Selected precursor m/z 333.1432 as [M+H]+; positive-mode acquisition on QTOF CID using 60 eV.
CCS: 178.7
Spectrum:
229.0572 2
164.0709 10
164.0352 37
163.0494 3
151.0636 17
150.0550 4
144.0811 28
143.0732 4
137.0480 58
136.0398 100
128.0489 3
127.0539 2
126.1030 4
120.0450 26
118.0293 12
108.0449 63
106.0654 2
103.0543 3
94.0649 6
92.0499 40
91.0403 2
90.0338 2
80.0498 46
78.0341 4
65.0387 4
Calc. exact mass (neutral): 332.1348
Best-matching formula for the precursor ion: C15H20F3N2O3+
Give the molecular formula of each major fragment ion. 136.0398 C7H6NO2+, 108.0449 C6H6NO+, 80.0498 C5H6N+
Ion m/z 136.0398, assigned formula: C7H6NO2+
What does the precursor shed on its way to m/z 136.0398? C8H14F3NO
So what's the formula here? C15H19F3N2O3
Degrees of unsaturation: 6
Does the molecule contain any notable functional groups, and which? carboxylic acid, amide, pyridine, trifluoromethyl
Structural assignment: Cc1ncc(C(=O)O)cc1C(=O)NC(CC(C)(C)C)C(F)(F)F
